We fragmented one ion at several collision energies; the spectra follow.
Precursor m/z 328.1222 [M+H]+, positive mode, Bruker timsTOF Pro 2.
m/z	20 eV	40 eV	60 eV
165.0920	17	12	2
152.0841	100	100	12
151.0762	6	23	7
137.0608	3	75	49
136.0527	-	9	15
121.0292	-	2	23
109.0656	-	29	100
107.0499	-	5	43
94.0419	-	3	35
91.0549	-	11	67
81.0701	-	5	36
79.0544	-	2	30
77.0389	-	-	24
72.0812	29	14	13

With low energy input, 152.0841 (C9H12O2+) is the prominent product ion; with high energy input, 109.0656 (C7H9O+) is.
Exercise: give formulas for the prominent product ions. 152.0841 C9H12O2+, 151.0762 C9H11O2+, 137.0608 C8H9O2+, 136.0527 C8H8O2+, 109.0656 C7H9O+, 107.0499 C7H7O+, 94.0419 C6H6O+, 91.0549 C7H7+. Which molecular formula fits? C15H21NO5S. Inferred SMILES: c1(C)cc(OC)c(OC)cc1S(=O)(=O)CC(=O)N(C)C1CC1.
